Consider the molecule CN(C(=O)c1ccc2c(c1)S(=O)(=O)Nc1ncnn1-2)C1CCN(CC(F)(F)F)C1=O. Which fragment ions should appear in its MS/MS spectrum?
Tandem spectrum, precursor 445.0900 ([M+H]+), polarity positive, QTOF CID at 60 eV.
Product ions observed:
m/z,интенсивность
75.0245,4
78.0339,4
95.9915,5
102.0335,3
102.0382,4
105.0460,4
110.0059,21
112.0390,3
130.0402,100
138.0014,3
145.0507,4
146.0359,4
157.0520,38
158.0405,8
158.0464,4
160.0353,4
165.9942,4
169.0277,3
185.0477,7
249.0080,98
